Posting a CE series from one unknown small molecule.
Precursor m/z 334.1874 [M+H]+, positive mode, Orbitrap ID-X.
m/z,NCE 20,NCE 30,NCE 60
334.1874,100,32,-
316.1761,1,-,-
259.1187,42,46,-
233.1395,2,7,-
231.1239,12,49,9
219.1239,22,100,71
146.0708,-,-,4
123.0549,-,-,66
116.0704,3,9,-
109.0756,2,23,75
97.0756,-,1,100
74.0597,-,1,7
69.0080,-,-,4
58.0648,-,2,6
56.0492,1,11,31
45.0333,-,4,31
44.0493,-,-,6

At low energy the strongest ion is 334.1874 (C16H24N5O3+), but at high energy 97.0756 (C5H9N2+) outgrows it.
FORMULA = C16H23N5O3
SMILES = n1(CC(=O)NCCOC)c(-n2nc(C)cc2C)nc(CC)cc1=O
NAME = 2-(2-(3,5-dimethyl-1H-pyrazol-1-yl)-4-ethyl-6-oxopyrimidin-1(6H)-yl)-N-(2-methoxyethyl)acetamide
